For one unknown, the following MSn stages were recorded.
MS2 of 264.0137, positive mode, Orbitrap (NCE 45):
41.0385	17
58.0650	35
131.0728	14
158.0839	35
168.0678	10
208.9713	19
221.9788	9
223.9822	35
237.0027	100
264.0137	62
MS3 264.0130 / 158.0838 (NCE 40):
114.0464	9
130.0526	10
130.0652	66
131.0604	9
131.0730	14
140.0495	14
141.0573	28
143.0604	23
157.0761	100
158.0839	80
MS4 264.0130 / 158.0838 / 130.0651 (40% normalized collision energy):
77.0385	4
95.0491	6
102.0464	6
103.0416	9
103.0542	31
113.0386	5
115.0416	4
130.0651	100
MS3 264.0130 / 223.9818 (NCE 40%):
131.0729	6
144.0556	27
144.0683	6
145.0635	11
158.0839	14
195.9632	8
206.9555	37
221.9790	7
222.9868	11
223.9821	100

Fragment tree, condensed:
C11H11BrN3+, minus C3H4 gives C8H7BrN3+
ADDUCT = [M+H]+
FORMULA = C11H10BrN3
CLASS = Benzodiazines
SMILES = c1nc(NCC=C)c2cc(Br)ccc2n1
NAME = SMER28
